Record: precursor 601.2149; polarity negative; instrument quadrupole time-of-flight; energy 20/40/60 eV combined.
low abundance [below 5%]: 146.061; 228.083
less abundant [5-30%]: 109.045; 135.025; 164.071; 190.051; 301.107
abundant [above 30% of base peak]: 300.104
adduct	[2M-H]-
formula	C17H16FNO3
precursor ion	C34H31F2N2O6-
fragments	300.104 C17H15FNO3-, 190.051 C10H8NO3-, 135.025 C8H4FO-
smiles	O=C(O)CCc1ccc(NC(=O)Cc2cccc(F)c2)cc1
name	3-{4-[2-(3-fluorophenyl)acetamido]phenyl}propanoic acid
